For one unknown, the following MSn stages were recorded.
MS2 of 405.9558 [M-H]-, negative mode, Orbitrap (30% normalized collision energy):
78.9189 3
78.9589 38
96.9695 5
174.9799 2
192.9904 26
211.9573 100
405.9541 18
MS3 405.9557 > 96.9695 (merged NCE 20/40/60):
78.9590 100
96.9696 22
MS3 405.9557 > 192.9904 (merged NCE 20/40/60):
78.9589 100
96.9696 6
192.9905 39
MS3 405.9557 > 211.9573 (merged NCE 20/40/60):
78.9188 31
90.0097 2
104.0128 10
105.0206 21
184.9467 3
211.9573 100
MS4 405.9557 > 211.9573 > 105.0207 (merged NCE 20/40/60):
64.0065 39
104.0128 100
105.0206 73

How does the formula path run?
C10H10BrN5O6P- -(C10H8BrN5O2)-> H2O4P-
C10H10BrN5O6P- -(C5H4BrN5)-> C5H6O6P-
C10H10BrN5O6P- -(C5H7O6P)-> C5H3BrN5-
- Based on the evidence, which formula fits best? C10H11BrN5O6P
- Identify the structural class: Cyclic purine nucleotides
- Deduced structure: Nc1ncnc2c1nc(Br)n2C1OC2COP(=O)(O)OC2C1O
- Identify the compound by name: 8-Br-cAMP
